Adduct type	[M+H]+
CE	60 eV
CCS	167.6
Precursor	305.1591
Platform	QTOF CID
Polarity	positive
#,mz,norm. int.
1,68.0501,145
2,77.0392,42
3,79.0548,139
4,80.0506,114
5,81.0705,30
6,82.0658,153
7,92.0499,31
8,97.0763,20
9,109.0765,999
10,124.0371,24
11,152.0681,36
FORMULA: C13H19F3N4O
SMILES: Cc1cc(C)n(CC(=O)N2CC(N)CCC2C(F)(F)F)n1
